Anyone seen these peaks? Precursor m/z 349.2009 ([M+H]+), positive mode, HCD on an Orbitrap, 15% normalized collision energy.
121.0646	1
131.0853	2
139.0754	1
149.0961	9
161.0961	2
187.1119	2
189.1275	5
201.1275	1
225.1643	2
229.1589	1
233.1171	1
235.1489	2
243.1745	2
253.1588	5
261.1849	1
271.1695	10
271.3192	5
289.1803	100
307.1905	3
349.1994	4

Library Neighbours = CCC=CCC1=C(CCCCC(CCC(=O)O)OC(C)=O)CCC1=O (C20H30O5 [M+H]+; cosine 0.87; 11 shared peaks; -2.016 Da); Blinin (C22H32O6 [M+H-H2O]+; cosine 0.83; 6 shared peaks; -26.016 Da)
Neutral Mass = 348.1937
Formula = C20H28O5
Fragments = 289.1803 C18H25O3+, 271.1695 C18H23O2+, 253.1588 C18H21O+, 189.1275 C13H17O+, 149.0961 C10H13O+
Smiles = CCC=CCC1C(=O)C=CC1(CCCCC1CCC(=O)O1)OC(C)=O
